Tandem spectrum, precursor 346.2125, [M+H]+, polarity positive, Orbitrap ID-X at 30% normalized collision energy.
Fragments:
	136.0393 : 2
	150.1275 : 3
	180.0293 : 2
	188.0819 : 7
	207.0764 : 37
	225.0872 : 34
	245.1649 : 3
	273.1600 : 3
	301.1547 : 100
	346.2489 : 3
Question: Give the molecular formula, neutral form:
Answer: C19H27N3O3
Question: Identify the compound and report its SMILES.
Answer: CN(C)C(=O)Cn1cccc(C(=O)N2CCCC(C3CCC3)C2)c1=O
